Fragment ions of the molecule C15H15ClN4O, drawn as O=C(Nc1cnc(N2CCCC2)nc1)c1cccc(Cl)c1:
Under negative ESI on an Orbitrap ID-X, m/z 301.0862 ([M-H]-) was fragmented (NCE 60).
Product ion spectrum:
m/z = 41.9981; 67.0296; 111.0003; 161.0463; 189.0776; 301.0858
height = 74; 30; 26; 94; 100; 48
